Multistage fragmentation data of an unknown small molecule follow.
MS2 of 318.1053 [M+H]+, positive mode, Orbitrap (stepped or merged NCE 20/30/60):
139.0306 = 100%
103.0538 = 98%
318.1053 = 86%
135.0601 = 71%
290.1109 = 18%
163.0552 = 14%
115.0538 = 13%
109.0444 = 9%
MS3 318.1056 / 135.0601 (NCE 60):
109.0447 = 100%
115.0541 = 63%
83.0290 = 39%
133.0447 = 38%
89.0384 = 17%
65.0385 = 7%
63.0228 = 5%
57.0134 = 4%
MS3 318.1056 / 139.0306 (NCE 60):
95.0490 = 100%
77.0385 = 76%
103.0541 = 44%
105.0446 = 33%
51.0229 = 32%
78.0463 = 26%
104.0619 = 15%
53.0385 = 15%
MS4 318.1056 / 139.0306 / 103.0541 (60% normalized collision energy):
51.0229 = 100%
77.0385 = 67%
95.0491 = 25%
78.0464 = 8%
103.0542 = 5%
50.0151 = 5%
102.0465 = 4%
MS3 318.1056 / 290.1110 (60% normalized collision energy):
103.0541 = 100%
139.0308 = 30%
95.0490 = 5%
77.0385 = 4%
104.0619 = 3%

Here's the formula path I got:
C18H18ClFNO+, minus C9H10ClNO gives C9H8F+
C18H18ClFNO+, minus C10H10FNO gives C8H8Cl+, minus ClH gives C8H7+
C18H18ClFNO+, minus CO gives C17H18ClFN+
FORMULA	C18H17ClFNO
SMILES	O=C(NCCc1ccc(Cl)cc1)C1(c2ccc(F)cc2)CC1
